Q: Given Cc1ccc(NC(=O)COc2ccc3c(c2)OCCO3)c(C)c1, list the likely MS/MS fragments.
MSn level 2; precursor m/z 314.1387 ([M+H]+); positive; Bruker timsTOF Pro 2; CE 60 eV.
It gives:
120.081,100
96.021,31
107.013,24
91.055,14
77.039,14
106.066,11
152.047,8
93.071,7
134.097,7
135.045,6
Collision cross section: 179.1
